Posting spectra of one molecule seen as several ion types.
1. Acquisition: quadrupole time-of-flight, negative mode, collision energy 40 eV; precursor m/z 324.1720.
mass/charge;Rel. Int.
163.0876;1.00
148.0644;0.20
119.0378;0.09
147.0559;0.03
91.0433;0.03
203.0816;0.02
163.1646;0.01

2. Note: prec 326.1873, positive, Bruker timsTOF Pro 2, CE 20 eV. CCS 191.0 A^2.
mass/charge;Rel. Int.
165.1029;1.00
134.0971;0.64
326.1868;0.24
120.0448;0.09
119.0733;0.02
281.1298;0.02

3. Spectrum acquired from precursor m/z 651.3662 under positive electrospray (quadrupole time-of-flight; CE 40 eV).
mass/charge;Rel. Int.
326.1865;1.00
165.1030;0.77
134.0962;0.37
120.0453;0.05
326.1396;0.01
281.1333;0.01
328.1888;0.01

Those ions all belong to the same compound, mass 325.1793 from 324.1720 as [M-H]-, 325.1800 from 326.1873 as [M+H]+, 325.1795 from 651.3662 as [2M+H]+.
formula	C19H23N3O2
fragments	from the [2M+H]+ precursor, 326.1865 C19H24N3O2+, 165.1030 C9H13N2O+, 134.0962 C9H12N+, 120.0453 C7H6NO+
smiles	CCc1ccccc1NCC(=O)Nc1ccc(C(=O)N(C)C)cc1
